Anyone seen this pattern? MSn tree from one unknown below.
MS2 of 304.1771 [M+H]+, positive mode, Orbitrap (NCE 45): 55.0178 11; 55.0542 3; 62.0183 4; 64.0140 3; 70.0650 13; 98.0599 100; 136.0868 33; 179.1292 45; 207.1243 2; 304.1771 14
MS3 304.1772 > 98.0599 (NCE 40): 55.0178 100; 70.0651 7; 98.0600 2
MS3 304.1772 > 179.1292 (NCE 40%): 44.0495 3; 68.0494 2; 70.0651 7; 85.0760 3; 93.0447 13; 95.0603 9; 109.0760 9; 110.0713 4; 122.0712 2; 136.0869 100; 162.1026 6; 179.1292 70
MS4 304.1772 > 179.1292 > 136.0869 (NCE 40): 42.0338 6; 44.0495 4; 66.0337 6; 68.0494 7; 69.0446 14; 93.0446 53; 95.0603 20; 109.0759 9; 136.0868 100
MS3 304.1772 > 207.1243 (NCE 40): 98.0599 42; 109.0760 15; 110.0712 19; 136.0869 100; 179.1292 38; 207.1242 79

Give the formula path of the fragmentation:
C15H22N5O2+ -(C10H14N4O)-> C5H8NO+
C15H22N5O2+ -(C6H7NO2)-> C9H15N4+ -(C2H5N)-> C7H10N3+
C15H22N5O2+ -(C5H7NO)-> C10H15N4O+
formula	C15H21N5O2
smiles	Cc1nccc(N2CCN(C(=O)C3CCCC(=O)N3)CC2)n1
